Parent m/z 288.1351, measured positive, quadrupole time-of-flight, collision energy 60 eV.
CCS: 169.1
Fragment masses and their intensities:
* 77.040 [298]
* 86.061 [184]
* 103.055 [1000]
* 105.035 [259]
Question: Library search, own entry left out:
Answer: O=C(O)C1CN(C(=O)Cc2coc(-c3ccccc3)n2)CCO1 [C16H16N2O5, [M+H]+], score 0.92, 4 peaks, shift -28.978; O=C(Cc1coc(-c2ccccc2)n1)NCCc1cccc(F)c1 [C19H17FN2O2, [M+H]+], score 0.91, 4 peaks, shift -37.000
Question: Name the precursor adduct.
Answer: [M+H]+
Question: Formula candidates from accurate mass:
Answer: C10H20F3N3OS (-0.3 ppm), C13H22NO4P (-2.9 ppm), C15H17N3O3 (+2.9 ppm), C10H15F2N7O (-9.7 ppm); 28 CHNOPSFCl formulas within 10 ppm
Question: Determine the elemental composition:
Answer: C15H17N3O3
Question: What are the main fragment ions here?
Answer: 86.061 C4H8NO+; 77.040 C6H5+
Question: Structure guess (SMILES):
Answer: NC(=O)C1CC(O)CN1Cc1ncc(-c2ccccc2)o1
